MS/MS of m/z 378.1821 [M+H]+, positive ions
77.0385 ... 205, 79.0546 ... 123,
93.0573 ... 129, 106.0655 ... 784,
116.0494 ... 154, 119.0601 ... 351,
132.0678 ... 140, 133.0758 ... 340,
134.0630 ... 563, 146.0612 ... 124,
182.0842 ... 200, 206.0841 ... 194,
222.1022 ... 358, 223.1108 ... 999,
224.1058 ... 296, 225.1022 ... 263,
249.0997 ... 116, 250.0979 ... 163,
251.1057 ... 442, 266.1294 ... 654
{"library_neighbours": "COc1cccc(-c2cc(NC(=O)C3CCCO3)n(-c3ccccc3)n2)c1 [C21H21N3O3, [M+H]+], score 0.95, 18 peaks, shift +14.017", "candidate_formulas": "C22H23N3O3 (+2.3 ppm), C10H23F4N9S (+4.0 ppm), C19H25ClFN5 (-9.1 ppm); 73 CHNOPSFCl formulas within 10 ppm", "formula": "C22H23N3O3", "fragments": "266.1294 C16H16N3O+; 225.1022 C14H13N2O+; 222.1022 C14H12N3+", "groups": "amide, methoxy, benzene ring, pyrazole", "smiles": "COc1cccc(-c2cc(NC(=O)C3CCOCC3)n(-c3ccccc3)n2)c1", "instrument": "Bruker timsTOF Pro 2", "collision_energy": "60 eV", "ccs": "198.8"}
